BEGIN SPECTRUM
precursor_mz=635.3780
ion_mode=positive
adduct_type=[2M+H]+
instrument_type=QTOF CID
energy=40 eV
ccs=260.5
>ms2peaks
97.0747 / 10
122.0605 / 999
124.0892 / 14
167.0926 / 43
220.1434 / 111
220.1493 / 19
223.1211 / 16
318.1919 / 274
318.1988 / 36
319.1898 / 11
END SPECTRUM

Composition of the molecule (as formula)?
C16H23N5O2
Detected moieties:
amide; tertiary amine; piperazine
Output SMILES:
n1oc(CC)nc1CN1CCN(C(=O)c2ccc(C)n2C)CC1
